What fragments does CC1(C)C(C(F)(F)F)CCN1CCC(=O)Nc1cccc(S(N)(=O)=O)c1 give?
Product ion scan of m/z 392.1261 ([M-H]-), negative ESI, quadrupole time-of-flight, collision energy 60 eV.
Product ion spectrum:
79.9809, 27; 91.0407, 8; 107.0609, 56; 118.0295, 5; 155.0025, 4; 159.0565, 2; 171.0229, 100; 181.9900, 5; 181.9927, 3; 182.0270, 2; 197.0025, 5; 211.0160, 3; 211.0217, 6; 225.0334, 34; 225.0427, 4
